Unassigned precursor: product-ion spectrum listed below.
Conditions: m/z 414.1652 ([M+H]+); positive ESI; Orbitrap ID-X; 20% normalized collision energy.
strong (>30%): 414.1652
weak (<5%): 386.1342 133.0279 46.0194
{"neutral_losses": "C2H4 (ethylene) to 386.1342", "formula": "C20H18F3N7", "groups": "benzene ring; pyrazole; pyrimidine; trifluoromethyl", "smiles": "Cn1ncc(-c2nn(C)c3ncnc(N4CCC4)c23)c1-c1ccc(C(F)(F)F)cc1"}
